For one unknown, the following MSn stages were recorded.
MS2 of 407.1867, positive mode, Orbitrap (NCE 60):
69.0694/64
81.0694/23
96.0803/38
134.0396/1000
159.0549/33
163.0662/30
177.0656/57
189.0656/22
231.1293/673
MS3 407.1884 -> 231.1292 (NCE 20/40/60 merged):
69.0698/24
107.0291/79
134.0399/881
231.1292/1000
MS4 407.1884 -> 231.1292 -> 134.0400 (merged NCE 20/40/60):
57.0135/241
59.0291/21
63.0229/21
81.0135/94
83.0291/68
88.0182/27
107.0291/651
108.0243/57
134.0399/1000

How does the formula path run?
C23H24FN4O2+ -(C9H8N2O2)-> C14H16FN2+ -(C6H11N)-> C8H5FN+
How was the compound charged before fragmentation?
[M+H]+
Neutral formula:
C23H23FN4O2
What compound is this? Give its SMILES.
COc1ccc2c(=O)n(CC3CCN(Cc4ccc(C#N)cc4F)CC3)cnc2c1
What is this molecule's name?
3-fluoro-4-({4-[(7-methoxy-4-oxo-3,4-dihydroquinazolin-3-yl)methyl]piperidin-1-yl}methyl)benzonitrile
